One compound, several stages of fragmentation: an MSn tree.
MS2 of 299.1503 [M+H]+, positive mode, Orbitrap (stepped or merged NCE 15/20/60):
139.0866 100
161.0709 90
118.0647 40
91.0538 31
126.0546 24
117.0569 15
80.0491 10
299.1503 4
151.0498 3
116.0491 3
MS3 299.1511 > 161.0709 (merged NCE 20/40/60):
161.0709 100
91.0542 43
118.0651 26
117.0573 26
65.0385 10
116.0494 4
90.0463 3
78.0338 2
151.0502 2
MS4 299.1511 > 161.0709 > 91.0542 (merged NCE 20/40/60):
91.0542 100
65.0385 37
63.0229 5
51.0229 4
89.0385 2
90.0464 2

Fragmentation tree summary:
C16H19N4O2+ -(C7H10N2O)-> C9H9N2O+
{"formula": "C16H18N4O2", "smiles": "O=c1cccc(CN(C)C(=O)Nc2cccc(C3CC3)n2)[nH]1"}
